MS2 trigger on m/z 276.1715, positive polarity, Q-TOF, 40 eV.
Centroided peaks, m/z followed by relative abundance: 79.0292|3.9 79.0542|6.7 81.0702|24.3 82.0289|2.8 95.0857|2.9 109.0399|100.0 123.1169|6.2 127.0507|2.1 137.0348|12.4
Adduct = [M+H]+
Neutral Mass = 275.1634
Fragments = 137.0348 C6H5N2O2+, 109.0399 C5H5N2O+, 81.0702 C6H9+
Formula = C15H21N3O2
Rdbe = 7
Name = 2-(6-methoxypyrazine-2-carbonyl)-1-(propan-2-yl)-2-azaspiro[3.3]heptane
Smiles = COc1cncc(C(=O)N2CC3(CCC3)C2C(C)C)n1
